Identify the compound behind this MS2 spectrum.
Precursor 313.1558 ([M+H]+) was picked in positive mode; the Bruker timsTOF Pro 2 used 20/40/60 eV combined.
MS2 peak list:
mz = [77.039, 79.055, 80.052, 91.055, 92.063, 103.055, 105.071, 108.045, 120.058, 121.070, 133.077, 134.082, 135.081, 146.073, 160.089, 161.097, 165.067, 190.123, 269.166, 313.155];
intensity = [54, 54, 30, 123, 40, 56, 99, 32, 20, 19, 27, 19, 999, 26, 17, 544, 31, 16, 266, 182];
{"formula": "C18H20N2O3", "smiles": "COc1ccc2c(c1)CCCN(C(C(=O)O)c1cccnc1)C2"}
